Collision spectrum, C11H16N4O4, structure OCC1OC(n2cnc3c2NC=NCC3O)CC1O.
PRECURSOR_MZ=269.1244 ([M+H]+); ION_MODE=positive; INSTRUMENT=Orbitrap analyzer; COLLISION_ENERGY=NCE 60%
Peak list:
strong (>30%): 108.056 135.067
medium (5-30%): 81.045 136.051 153.077
weak (<5%): 45.033 69.033 118.040
